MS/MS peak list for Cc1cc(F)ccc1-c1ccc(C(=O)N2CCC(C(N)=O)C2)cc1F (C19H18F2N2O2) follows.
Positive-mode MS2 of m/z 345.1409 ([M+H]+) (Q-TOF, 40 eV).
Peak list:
Ion m/z	Relative	ion
183.0612	274
188.0436	89	C12H6F2+
201.0517	32	C13H7F2+
203.0669	132	C13H9F2+
231.0623	1000	C14H9F2O+
